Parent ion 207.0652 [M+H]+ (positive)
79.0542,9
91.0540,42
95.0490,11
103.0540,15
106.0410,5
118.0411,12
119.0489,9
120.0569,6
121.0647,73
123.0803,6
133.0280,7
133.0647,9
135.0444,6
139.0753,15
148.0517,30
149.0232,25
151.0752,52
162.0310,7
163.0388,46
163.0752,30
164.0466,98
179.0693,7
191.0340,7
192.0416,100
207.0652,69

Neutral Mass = 206.0579
Formula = C11H10O4
Neutral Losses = CH3 (a methyl radical) to 192.0416
Class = Coumarins and derivatives
Np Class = Shikimates and Phenylpropanoids / Coumarins / Simple coumarins
Smiles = COc1cc(OC)c2ccc(=O)oc2c1
Name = citropten
Main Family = Rutaceae
Instrument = Orbitrap ID-X
Collision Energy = NCE 45%
